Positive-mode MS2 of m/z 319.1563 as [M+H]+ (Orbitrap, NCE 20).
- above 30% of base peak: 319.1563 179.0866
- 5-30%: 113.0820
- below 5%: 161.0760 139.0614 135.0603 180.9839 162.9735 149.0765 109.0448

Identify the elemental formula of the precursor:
C16H20FN4O2+
Formula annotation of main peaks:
179.0866 C11H12FO+; 161.0760 C11H10F+; 113.0820 C4H9N4+
Q: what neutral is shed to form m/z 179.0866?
C5H8N4O
Composition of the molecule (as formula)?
C16H19FN4O2
What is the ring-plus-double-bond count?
9
Which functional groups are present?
amide, benzene ring, aryl fluoride
Best-matching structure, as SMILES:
n1(CC)cnnc1NC(=O)C1(c2cccc(F)c2)CCOCC1
